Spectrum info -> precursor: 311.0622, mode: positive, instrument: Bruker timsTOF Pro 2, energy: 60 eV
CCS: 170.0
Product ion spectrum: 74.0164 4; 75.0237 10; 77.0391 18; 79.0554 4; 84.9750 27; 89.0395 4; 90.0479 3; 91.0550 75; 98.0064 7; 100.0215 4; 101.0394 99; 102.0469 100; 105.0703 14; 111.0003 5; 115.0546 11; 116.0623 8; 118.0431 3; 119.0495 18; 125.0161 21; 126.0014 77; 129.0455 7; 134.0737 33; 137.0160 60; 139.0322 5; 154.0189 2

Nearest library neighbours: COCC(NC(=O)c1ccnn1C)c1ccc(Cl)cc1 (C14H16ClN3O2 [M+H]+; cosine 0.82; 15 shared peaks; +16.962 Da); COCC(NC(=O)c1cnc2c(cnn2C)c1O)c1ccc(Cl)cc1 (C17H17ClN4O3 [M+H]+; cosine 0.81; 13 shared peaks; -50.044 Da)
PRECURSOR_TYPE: [M+H]+
Possible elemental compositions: C9H18ClF2O5P (+0.3 ppm), C14H15ClN2O2S (+2.1 ppm), C9H7FN8O4 (-8.1 ppm); 84 CHNOPSFCl formulas within 10 ppm
State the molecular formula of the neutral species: C14H15ClN2O2S
Interpreted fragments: 137.0160 C8H6Cl+; 126.0014 C5H4NOS+; 125.0161 C5H5N2S+; 119.0495 C8H7O+; 102.0469 C8H6+; 101.0394 C8H5+; 91.0550 C7H7+; 77.0391 C6H5+
Which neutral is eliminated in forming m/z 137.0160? C6H10N2O2S
Translate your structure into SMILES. COCC(NC(=O)c1csnc1C)c1ccc(Cl)cc1
Title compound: N-[1-(4-chlorophenyl)-2-methoxyethyl]-3-methyl-1,2-thiazole-4-carboxamide
